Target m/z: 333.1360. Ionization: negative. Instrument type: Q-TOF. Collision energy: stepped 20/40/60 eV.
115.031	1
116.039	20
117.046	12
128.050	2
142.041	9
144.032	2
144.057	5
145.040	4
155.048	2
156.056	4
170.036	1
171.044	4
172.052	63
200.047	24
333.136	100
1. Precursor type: [M-H]-
2. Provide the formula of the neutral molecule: C19H18N4O2
3. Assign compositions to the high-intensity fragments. 200.047 C10H6N3O2-; 172.052 C9H6N3O-; 142.041 C8H4N3-; 117.046 C7H5N2-; 116.039 C7H4N2-
4. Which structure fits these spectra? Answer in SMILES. O=C(NCC(=O)N1CCCc2ccccc21)c1ccc2[nH]ncc2c1
5. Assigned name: N-[2-oxo-2-(1,2,3,4-tetrahydroquinolin-1-yl)ethyl]-1H-indazole-5-carboxamide
